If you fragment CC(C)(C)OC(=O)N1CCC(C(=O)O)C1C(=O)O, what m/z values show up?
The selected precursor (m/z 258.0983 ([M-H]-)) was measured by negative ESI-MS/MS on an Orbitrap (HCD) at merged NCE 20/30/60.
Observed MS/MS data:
m/e|Height
258.0964|100
214.1068|72
184.0237|3
158.0446|43
140.0342|25
114.0550|71
112.0394|9
112.0030|7
111.0078|18
96.0446|2
73.0651|15
66.0342|2
57.0339|33
41.9979|23
